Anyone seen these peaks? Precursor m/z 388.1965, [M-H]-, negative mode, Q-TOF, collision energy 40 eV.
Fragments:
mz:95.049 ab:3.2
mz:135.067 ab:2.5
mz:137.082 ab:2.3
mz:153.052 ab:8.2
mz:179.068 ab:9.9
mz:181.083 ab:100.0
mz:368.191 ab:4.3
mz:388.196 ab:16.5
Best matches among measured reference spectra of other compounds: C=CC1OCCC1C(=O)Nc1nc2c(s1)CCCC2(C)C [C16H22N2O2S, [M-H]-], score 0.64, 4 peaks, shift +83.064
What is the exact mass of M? 389.2027
Best-fit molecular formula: C20H25F2N5O
For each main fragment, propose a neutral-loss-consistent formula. 368.191 C20H23FN5O-, 181.083 C11H11F2-, 179.068 C11H9F2-, 153.052 C9H7F2-, 95.049 C6H7O-
What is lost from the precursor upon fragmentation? FH (hydrogen fluoride) to 368.191
Title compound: 1-[1-(3,5-difluorophenyl)cyclopentanecarbonyl]-4-[(5-methyl-1H-1,2,4-triazol-3-yl)methyl]piperazine
Structure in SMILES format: Cc1nc(CN2CCN(C(=O)C3(c4cc(F)cc(F)c4)CCCC3)CC2)n[nH]1
